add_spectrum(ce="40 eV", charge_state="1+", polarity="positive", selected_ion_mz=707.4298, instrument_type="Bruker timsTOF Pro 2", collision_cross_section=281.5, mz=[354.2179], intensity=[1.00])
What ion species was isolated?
[2M+H]+
Which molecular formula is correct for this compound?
C21H27N3O2
What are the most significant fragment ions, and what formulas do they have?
354.2179 C21H28N3O2+
Substructure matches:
amide; benzene ring; imidazole
Give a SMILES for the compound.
O=C(COC1CCCCC1)Nc1cccc(-c2cn3c(n2)CCCC3)c1
Name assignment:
2-(cyclohexyloxy)-N-(3-{5H,6H,7H,8H-imidazo[1,2-a]pyridin-2-yl}phenyl)acetamide
